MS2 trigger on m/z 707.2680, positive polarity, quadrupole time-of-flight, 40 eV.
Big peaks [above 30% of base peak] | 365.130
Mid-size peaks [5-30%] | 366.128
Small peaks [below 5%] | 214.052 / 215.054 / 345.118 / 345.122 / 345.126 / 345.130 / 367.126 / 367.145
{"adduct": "[2M+Na]+", "neutral_mass": "342.1391", "formula": "C16H20F2N2O4"}
